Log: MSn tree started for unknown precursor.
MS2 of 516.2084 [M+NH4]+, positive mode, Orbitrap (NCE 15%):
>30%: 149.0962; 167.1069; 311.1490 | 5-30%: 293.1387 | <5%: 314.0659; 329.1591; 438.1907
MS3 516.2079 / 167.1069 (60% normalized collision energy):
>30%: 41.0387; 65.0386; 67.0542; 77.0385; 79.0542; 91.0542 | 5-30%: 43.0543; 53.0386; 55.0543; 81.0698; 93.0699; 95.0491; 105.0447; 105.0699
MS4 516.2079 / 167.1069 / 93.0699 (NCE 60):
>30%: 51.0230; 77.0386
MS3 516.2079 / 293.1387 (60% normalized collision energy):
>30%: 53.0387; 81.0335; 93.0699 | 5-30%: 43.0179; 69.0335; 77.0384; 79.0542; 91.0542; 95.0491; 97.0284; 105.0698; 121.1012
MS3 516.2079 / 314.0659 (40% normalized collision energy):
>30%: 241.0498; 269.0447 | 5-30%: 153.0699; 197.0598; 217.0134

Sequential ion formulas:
C23H34NO12+, minus C13H19NO10 gives C10H15O2+, minus C3H6O2 gives C7H9+
C23H34NO12+, minus C7H13NO7 gives C16H21O5+
formula	C23H30O12
smiles	CC(C)(O)C1CC=C(C(=O)OCC2OC(Oc3c(O)cc(C(=O)O)cc3O)C(O)C(O)C2O)CC1
reported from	Eucalyptus globulus
